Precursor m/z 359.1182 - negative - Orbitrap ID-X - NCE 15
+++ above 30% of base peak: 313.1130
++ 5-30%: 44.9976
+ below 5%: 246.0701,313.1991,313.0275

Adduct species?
[M+HCOO]-
What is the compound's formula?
C16H18N4OS
Which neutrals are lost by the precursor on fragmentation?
CH2O2 (formic acid from the adduct) to 313.1130
Putative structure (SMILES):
Cc1n[nH]c(C)c1NC(=O)CC(c1ccsc1)n1cccc1
Molecule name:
EiM08-39301
